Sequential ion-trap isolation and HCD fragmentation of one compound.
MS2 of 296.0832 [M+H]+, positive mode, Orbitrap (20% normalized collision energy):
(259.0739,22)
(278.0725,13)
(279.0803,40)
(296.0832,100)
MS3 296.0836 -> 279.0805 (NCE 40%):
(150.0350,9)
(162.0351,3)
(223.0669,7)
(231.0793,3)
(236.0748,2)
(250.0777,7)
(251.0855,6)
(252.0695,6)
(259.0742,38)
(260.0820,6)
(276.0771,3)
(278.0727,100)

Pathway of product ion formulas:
C16H11FN3O2+ -(HO)-> C16H10FN3O+
Deduce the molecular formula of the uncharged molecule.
C16H10FN3O2
Structure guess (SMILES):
O=Nc1c(-c2c(O)[nH]c3ccc(F)cc23)[nH]c2ccccc12
Which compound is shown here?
5'-fluoroindirubinoxime
